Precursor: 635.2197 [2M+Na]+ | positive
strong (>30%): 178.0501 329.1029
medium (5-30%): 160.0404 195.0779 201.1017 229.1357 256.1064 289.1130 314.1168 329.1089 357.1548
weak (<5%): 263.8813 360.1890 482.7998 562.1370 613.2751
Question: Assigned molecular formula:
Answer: C14H18N4O2S
Question: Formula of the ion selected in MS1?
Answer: C28H36N8NaO4S2+
Question: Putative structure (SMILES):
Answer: OCC1(CNc2nnc(-c3ccccn3)s2)CCOCC1
Question: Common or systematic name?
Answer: [4-({[5-(pyridin-2-yl)-1,3,4-thiadiazol-2-yl]amino}methyl)oxan-4-yl]methanol
Question: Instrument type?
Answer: Bruker timsTOF Pro 2
Question: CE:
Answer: 60 eV
Question: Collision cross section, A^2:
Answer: 253.4
